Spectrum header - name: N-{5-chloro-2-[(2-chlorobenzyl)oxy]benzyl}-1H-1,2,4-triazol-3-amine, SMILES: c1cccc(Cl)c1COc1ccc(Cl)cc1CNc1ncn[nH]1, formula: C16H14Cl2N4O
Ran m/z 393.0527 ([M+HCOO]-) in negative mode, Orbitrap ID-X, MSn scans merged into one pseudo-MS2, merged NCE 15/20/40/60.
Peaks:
strong (>30%): 205.0282 [C9H6ClN4-] 347.0460 [C16H13Cl2N4O-] 207.0439 [C9H8ClN4-]
medium (5-30%): 186.0541 [C9H6N4O-] 221.0232 [C9H6ClN4O-] 82.0279 [C2H2N4-] 66.0096 [C2N3-] 44.9976 222.0311 118.0291 95.0358 [C3H3N4-]
weak (<5%): 185.0460 [C9H5N4O-]
